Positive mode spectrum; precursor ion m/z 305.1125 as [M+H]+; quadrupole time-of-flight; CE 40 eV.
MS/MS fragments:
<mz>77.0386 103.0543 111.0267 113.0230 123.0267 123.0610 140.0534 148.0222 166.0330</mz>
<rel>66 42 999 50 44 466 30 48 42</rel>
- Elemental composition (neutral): C16H17FN2OS
- Name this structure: N-[(3-fluoro-4-methylphenyl)methyl]-4H,5H,6H,7H-thieno[3,2-c]pyridine-5-carboxamide
- Resolved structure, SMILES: Cc1ccc(CNC(=O)N2CCc3sccc3C2)cc1F
